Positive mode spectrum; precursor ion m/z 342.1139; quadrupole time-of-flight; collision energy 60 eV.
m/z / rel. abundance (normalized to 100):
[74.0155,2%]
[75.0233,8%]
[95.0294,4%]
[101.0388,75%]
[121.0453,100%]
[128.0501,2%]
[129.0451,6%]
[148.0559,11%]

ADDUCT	[M+H]+
CANDIDATE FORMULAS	C10H18F2N5O4P (+0.5 ppm), C19H16FNO4 (+0.8 ppm), C8H19ClF3N5O4 (-3.4 ppm), C9H18Cl2FN9 (+5.9 ppm); 73 CHNOPSFCl formulas within 10 ppm
FORMULA	C19H16FNO4
SMILES	c1c(F)cccc1-c1nc(COc2ccc(CCC(=O)O)cc2)co1
NAME	3-(4-{[2-(3-fluorophenyl)-1,3-oxazol-4-yl]methoxy}phenyl)propanoic acid
